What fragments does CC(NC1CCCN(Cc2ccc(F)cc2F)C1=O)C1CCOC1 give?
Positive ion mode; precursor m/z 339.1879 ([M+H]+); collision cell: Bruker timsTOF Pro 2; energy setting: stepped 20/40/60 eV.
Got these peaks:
* 70.066 -> 39 <C4H8N+>,
* 84.082 -> 48 <C5H10N+>,
* 98.097 -> 34 <C6H12N+>,
* 127.036 -> 984 <C7H5F2+>,
* 196.094 -> 293 <C11H12F2N+>,
* 241.115 -> 277 <C12H15F2N2O+>,
* 253.115 -> 297 <C13H15F2N2O+>,
* 339.188 -> 1000 <C18H25F2N2O2+>
